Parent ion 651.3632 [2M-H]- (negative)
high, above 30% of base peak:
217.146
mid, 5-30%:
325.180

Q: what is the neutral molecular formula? C17H22N6O
Give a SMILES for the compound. O=C(Cn1ccnc1)N1CC(c2nc(C3CC3)n[nH]2)C(C2CC2)C1
Instrument: Bruker timsTOF Pro 2
Energy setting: 60 eV
Collision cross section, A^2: 259.4
